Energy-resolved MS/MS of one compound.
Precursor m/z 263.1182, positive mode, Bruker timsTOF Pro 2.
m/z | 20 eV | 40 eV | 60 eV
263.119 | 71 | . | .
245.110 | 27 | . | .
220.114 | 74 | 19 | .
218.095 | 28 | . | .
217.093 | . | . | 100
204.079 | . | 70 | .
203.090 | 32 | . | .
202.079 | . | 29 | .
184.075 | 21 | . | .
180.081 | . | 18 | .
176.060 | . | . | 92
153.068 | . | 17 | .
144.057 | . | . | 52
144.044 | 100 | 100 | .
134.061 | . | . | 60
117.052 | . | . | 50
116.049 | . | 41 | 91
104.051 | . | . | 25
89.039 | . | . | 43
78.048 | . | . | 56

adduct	[M+H-H2O]+
formula	C17H16N2O2
smiles	O=C(NCc1cccc(CO)c1)c1ccc2cc[nH]c2c1
